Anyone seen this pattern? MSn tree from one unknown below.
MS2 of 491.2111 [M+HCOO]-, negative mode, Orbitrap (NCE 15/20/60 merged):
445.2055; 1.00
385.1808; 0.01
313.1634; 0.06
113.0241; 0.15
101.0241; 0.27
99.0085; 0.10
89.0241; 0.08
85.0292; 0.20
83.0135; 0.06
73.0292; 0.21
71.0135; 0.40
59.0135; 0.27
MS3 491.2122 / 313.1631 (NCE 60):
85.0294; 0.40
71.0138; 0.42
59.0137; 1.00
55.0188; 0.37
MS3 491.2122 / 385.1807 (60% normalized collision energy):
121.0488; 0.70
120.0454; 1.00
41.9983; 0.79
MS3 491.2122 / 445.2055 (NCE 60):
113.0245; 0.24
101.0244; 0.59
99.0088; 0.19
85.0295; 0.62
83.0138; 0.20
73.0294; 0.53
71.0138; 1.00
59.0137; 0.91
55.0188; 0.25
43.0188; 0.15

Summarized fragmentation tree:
C22H35O12-, minus CH2O2 gives C21H33O10-
1. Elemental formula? C21H34O10
2. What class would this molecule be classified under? Terpene glycosides
3. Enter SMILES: CC1(C)C2CC=C(COC3OC(COC4OCC(O)(CO)C4O)C(O)C(O)C3O)C1C2
